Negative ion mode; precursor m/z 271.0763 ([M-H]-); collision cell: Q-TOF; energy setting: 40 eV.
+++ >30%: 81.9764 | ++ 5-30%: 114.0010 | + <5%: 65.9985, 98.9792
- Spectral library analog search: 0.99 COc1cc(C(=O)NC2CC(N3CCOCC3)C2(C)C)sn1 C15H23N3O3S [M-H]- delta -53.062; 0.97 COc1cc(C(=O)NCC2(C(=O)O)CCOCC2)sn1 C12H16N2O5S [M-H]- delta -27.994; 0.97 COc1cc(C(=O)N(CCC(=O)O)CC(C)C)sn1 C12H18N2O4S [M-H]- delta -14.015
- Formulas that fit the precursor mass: C11H14ClFN4O (-1.6 ppm), C11H16N2O4S (+1.8 ppm), C7H9F5N6 (+9.9 ppm); 39 CHNOPSFCl formulas within 10 ppm
- Which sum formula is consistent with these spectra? C11H16N2O4S
- Formula, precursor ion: C11H15N2O4S-
- Top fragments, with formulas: 114.0010 C4H4NOS-; 98.9792 C3HNOS-; 81.9764 C3NS-
- Please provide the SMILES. CCCC(CNC(=O)c1cc(OC)ns1)C(=O)O
